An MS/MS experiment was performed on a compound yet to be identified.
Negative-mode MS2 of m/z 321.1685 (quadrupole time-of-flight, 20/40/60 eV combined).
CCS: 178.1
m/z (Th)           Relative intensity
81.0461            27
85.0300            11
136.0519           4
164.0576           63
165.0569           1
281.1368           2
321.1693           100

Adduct [M-H]- -> M = 321.1685 + 1.0073 = 322.1758 Da
We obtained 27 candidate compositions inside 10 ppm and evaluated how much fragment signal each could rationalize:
C14H22N6O3 +1.4 ppm, 100%
C14H30N2O2S2 +2.8 ppm, 95%
C13H26N2O7 +5.5 ppm, 95%
The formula C14H22N6O3 best accounts for the observed fragments, at +1.4 ppm and RDBE 7.
Diagnostic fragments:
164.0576 C6H6N5O-, loss of C8H15NO2
85.0300 C4H5O2-, loss of C10H16N6O
81.0461 C4H5N2-, loss of C10H16N4O3
Suggested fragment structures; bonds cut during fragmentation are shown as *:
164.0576 *C(=O)NCc1nnnn1C1CC1
85.0300 *OC1(*)CCOC1
Thus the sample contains N-[(1-cyclopropyl-1H-1,2,3,4-tetrazol-5-yl)methyl]-7-methyl-2,6-dioxa-9-azaspiro[4.5]decane-9-carboxamide (C14H22N6O3), drawn as CC1CN(C(=O)NCc2nnnn2C2CC2)CC2(CCOC2)O1.
